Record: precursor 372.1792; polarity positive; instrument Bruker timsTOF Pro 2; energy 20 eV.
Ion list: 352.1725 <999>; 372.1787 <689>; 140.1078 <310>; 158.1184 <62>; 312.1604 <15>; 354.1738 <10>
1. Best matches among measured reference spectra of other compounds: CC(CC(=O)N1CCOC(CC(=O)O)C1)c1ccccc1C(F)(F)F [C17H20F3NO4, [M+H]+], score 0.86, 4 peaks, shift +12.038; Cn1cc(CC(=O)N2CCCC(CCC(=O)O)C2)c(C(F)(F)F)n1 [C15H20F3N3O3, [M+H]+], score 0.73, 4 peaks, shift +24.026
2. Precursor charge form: [M+H]+
3. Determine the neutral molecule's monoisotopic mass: 371.1708
4. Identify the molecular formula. C19H24F3NO3
5. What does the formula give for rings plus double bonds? 7
6. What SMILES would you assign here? CC(CC(=O)N1CCCC(CCC(=O)O)C1)c1ccccc1C(F)(F)F
7. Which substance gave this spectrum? 3-(1-{3-[2-(trifluoromethyl)phenyl]butanoyl}piperidin-3-yl)propanoic acid
